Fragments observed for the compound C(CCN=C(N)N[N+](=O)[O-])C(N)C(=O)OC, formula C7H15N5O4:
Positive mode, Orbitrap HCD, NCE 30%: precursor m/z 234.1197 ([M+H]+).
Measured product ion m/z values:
mz = 112.0869 101.0947 87.0789 86.0711 73.0633 70.0650 59.0477 44.0494
int = 25 4 100 13 7 41 26 25
ion = [C5H10N3+] [C4H11N3+] [C3H9N3+] [C3H8N3+] [C2H7N3+] [C4H8N+] [CH5N3+] [C2H6N+]
